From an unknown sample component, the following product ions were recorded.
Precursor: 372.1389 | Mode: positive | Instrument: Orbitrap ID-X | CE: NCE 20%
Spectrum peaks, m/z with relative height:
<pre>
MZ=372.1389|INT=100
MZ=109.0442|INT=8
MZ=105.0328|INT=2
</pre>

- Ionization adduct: [M+H]+
- Elemental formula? C24H18FNO2
- Structural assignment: Cc1ccc2c(c1)c(=O)c(C(=O)c1ccccc1)cn2Cc1ccccc1F
